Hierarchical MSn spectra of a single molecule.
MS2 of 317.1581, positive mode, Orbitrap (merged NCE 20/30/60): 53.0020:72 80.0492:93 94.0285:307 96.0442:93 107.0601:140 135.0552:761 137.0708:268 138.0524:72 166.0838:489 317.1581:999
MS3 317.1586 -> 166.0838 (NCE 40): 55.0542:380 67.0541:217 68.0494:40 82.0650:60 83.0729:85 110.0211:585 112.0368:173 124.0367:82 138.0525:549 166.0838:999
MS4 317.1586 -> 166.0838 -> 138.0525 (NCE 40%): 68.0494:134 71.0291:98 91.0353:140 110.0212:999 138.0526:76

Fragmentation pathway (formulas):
C14H20F3N4O+ -(C7H9N3O)-> C7H11F3N+ -(C2H4)-> C5H7F3N+
adduct	[M+H]+
formula	C14H19F3N4O
smiles	C1CCN(CC(F)(F)F)CC1NC(=O)c1cnc(C)nc1C
